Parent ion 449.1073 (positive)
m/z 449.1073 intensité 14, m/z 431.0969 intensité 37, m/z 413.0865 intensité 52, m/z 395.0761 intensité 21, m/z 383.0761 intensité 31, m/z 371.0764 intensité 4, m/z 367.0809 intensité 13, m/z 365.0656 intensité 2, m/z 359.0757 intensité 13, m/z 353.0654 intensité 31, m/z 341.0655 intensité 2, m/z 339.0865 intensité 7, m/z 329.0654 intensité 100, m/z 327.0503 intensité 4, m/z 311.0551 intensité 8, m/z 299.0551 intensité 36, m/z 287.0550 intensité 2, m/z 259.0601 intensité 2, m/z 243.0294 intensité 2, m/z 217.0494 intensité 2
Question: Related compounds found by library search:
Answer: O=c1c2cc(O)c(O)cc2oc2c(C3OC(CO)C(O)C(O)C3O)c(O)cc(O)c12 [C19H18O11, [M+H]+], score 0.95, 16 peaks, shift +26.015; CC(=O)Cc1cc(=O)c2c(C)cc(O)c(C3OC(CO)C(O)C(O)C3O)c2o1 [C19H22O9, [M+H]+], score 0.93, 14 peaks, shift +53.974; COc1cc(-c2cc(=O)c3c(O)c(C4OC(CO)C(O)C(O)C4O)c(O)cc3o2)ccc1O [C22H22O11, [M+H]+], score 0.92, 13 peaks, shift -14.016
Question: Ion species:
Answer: [M+H]+
Question: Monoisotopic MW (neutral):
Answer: 448.1006
Question: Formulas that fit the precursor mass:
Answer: C27H22Cl2O2 (+0.8 ppm), C11H17F4N8O5P (+1.0 ppm), C21H20O11 (-1.2 ppm), C14H19F2N8O3PS (-1.4 ppm), C16H24Cl2F2N2O6 (+4.6 ppm); 174 CHNOPSFCl formulas within 5 ppm
Question: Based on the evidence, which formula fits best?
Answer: C21H20O11
Question: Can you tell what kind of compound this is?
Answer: Flavonoids / Flavonoid glycosides
Question: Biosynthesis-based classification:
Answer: Shikimates and Phenylpropanoids > Flavonoids
Question: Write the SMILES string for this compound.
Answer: O=c1cc(-c2ccc(O)c(O)c2)oc2c(C3OC(CO)C(O)C(O)C3O)c(O)cc(O)c12
Question: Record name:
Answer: Orientin
Question: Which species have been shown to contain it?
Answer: Passiflora incarnata, Vitex polygama, Trollius chinensis, Retama sphaerocarpa and others
Question: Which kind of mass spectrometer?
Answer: Orbitrap ID-X
Question: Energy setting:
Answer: NCE 30
